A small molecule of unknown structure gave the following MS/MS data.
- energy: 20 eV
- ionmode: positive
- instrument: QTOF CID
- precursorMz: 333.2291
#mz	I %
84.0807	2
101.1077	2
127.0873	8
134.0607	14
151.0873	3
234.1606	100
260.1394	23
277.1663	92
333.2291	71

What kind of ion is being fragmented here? [M+H]+
Which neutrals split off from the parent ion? C4H8 (butene) to 277.1663
What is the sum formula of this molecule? C18H28N4O2
Report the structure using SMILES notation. Cc1ccc(CC(=O)NC2CCN(C(=O)NC(C)(C)C)CC2)cn1
